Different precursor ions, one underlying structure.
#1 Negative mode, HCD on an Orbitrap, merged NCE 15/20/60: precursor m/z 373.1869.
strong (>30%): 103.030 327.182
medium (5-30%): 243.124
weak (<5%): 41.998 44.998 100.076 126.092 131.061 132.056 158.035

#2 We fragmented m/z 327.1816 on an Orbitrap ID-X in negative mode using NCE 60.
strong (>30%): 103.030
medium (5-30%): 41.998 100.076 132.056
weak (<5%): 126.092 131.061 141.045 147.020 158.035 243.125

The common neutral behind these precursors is 328.1887 from 373.1869 as [M+HCOO]-, 328.1889 from 327.1816 as [M-H]-.
{"formula": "C18H24N4O2", "fragments": "from the [M+HCOO]- precursor, 327.182 C18H23N4O2-, 243.124 C13H15N4O-, 158.035 C8H4N3O-, 103.030 C6H3N2-, 100.076 C5H10NO-", "smiles": "CCC(C)C(=O)N1CCCC(C(=O)NCc2ccnc(C#N)c2)C1"}
